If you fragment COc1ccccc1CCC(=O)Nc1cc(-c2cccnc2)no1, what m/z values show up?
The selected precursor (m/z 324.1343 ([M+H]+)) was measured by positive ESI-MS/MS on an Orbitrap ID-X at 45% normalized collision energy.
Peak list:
strong (>30%): 121.065 135.055 105.045
medium (5-30%): 162.066 107.060 163.050 117.045 93.070
